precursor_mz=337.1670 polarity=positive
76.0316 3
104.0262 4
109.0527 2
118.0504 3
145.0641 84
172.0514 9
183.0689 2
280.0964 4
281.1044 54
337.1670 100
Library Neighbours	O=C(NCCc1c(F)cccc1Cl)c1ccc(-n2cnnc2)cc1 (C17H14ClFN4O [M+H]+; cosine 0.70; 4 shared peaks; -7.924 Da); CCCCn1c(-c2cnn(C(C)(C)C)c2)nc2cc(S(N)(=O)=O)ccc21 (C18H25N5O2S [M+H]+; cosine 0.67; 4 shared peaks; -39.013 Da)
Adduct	[M+H]+
Formula	C19H20N4O2
Smiles	CCC(C)Oc1ccc(NC(=O)c2ccc(-n3cnnc3)cc2)cc1
Instrument	Bruker timsTOF Pro 2
Collision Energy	20/40/60 eV combined
Ccs	202.5
